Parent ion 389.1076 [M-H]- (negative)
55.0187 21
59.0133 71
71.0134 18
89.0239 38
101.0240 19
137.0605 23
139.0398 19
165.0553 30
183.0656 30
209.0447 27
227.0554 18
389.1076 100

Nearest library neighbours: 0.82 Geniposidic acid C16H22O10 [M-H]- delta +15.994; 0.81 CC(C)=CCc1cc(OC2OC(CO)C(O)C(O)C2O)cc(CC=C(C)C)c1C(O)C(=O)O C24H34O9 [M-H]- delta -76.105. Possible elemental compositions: C12H20FN8O2PS (-0.7 ppm), C11H27N4O5PS2 (-3.0 ppm), C16H22O11 (-3.4 ppm); 76 CHNOPSFCl formulas within 5 ppm. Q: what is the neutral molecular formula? C16H22O11. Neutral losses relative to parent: C6H12O6 (a hexose) to 209.0447. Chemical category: Prenol lipids / Terpene glycosides. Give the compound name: Deacetylasperulosidic acid. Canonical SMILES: C1(O)C(OC2OC=C(C(=O)O)C3C(O)C=C(CO)C23)OC(CO)C(O)C1O. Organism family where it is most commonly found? Rubiaceae. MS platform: Orbitrap ID-X, MSn scans merged into one pseudo-MS2. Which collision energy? merged NCE 20/30/40/60.
